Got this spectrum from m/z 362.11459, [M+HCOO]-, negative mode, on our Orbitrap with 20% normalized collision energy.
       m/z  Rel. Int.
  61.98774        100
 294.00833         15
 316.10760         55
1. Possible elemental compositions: C19H15N3O2 (-0.1 ppm), C11H17ClFN7O (-1.0 ppm), C16H19ClF3N (+1.8 ppm), C11H19N5O4S (+1.9 ppm); 26 CHNOPSFCl formulas within 5 ppm
2. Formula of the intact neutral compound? C19H15N3O2
